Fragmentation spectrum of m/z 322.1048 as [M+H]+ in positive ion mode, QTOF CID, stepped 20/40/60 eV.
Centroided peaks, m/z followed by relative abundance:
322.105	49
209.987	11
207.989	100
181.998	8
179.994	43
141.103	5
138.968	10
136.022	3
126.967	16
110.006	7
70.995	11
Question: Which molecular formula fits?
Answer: C15H19N3OS2
Question: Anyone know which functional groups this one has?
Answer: amide, tertiary amine, piperazine, thiophene, thiazole
Question: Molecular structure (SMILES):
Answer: Cc1nc(-c2ccsc2)sc1C(=O)N1CCN(C)CC1C
